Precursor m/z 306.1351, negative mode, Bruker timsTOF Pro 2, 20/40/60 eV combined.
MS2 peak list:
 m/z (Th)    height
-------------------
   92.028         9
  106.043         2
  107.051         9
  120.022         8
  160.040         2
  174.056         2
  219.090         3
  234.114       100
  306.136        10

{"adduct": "[M-H]-", "formula": "C16H21NO5", "smiles": "COc1ccc(C(=O)N(CCC(=O)O)C2CCOCC2)cc1", "name": "3-[1-(4-methoxyphenyl)-N-(oxan-4-yl)formamido]propanoic acid"}
